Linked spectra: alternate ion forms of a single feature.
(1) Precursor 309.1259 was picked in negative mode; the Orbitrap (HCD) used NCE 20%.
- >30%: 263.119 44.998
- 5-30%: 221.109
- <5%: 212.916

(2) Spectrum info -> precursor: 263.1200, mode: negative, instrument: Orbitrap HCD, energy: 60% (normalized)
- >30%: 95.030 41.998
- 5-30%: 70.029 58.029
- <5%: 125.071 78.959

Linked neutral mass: 264.1277 from 309.1259 as [M+HCOO]-, 264.1273 from 263.1200 as [M-H]-
FORMULA	C14H17FN2O2
FRAGMENTS	from the [M+HCOO]- precursor, 263.119 C14H16FN2O2-; 221.109 C12H14FN2O-
SMILES	CC(=O)N1CCC(NC(=O)c2ccc(F)cc2)CC1
